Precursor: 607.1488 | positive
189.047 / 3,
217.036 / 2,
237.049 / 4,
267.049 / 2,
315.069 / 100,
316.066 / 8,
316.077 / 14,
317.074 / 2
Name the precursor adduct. [2M+Na]+
Elemental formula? C10H14F2N4O2S
Functional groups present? amide; alcohol; thioether
What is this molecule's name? 1-(1,1-difluoro-2-hydroxyethyl)-N-(thian-3-yl)-1H-1,2,3-triazole-4-carboxamide
Predicted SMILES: O=C(NC1CCCSC1)c1cn(C(F)(F)CO)nn1
MS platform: Bruker timsTOF Pro 2
Energy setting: 20/40/60 eV combined
CCS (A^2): 249.7
